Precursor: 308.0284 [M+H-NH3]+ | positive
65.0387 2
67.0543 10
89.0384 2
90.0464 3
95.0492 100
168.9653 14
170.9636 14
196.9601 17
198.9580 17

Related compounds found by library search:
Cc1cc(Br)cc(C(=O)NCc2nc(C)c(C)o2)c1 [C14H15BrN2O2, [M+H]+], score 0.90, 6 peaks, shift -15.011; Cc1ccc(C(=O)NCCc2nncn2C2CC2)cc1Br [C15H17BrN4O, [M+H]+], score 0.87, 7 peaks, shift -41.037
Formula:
C14H17BrN2O2
Resolved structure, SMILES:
Cc1cc(Br)cc(C(=O)NC2CCCC2C(N)=O)c1
Which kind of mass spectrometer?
Bruker timsTOF Pro 2
Which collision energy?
40 eV
Collision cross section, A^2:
164.0
